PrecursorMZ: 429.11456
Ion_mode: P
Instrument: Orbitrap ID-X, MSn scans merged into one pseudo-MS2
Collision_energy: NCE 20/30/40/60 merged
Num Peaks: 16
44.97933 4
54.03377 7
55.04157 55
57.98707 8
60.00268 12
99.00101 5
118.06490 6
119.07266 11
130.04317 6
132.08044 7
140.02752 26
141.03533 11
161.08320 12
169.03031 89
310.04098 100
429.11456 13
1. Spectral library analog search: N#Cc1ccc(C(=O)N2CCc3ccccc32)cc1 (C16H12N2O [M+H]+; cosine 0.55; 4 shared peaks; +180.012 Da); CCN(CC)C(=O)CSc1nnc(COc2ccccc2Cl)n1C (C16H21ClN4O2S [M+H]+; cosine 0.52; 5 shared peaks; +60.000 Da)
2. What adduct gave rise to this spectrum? [M+H]+
3. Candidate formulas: C21H21ClN4O2S (-0.2 ppm), C14H12F4N10O2 (-1.9 ppm), C10H23ClF2N6O6S (+3.8 ppm), C15H17FN6O8 (-4.5 ppm); 139 CHNOPSFCl formulas within 5 ppm
4. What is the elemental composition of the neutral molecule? C21H21ClN4O2S
5. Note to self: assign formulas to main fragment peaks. 310.04098 C13H13ClN3O2S+, 140.02752 C5H6N3S+, 55.04157 C3H5N+
6. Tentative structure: Cc1cc(OCc2nnc(SCC(=O)N3CCc4ccccc43)n2C)ccc1Cl
